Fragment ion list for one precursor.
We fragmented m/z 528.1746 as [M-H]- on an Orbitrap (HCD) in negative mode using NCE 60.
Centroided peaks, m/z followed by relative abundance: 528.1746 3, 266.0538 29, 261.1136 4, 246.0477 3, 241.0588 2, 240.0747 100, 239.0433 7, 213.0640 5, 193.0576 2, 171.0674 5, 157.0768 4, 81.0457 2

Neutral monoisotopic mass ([M-H]-): 528.1746 + 1.0073 = 529.1819 Da
5 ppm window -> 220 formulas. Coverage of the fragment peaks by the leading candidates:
C19H30F3N5O7S +0.1 ppm, 100%
C21H28FN5O10 -0.3 ppm, 100%
C25H23N9O5 -0.6 ppm, 100%
C28H22F3N7O -3.6 ppm, 100%
Fragments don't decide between C28H22F3N7O and C25H23N9O5 here. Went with C28H22F3N7O (-3.6 ppm, RDBE 20).
With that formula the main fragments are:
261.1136 C16H13N4-, loss of C12H8F3N3O
240.0747 C11H9F3N3-, loss of C17H12N4O
239.0433 C11H6F3N2O-, loss of C17H15N5
213.0640 C10H8F3N2-, loss of C18H13N5O
171.0674 C9H7N4-, loss of C19H14F3N3O
157.0768 C10H9N2-, loss of C18H12F3N5O
Cleaved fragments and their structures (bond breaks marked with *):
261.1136 *c1ccc(C)c(Nc2nccc(-c3cccnc3)n2)c1
240.0747 *Nc1cc(-n2cnc(C)c2)cc(C(F)(F)F)c1
213.0640 *c1cc(-n2cnc(*)c2)cc(C(F)(F)F)c1
171.0674 *Nc1nccc(-c2cccnc2)n1
The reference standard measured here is Nilotinib, C28H22F3N7O, n1c(-c2cccnc2)ccnc1Nc1cc(C(=O)Nc2cc(-n3cnc(C)c3)cc(C(F)(F)F)c2)ccc1C.
